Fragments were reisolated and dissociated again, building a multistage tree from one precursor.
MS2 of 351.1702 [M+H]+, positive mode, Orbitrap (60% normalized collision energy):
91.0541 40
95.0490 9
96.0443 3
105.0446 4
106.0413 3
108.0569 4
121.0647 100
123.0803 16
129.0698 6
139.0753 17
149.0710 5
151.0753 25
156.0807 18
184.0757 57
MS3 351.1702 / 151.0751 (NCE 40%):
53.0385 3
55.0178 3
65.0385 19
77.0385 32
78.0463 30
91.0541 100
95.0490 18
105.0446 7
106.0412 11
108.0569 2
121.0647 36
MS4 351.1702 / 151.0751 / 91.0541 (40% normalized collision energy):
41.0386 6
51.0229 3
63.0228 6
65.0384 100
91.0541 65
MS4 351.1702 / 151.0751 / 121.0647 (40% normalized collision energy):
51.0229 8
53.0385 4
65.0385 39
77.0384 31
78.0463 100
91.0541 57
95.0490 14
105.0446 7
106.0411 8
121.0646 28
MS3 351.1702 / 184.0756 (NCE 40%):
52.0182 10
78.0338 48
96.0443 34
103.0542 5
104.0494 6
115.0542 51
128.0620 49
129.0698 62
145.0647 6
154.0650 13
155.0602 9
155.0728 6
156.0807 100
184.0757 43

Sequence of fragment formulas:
C21H23N2O3+, minus C12H12N2O gives C9H11O2+, minus C2H4O2 gives C7H7+
C21H23N2O3+, minus C12H12N2O gives C9H11O2+, minus CH2O gives C8H9O+
C21H23N2O3+, minus C9H13NO2 gives C12H10NO+
Formula: C21H22N2O3
Smiles: COc1ccc(OC)c(CNC(=O)c2cc(-c3ccccc3)cn2C)c1
Name: N-[(2,5-DIMETHOXYPHENYL)METHYL]-1-METHYL-4-PHENYL-1H-PYRROLE-2-CARBOXAMIDE
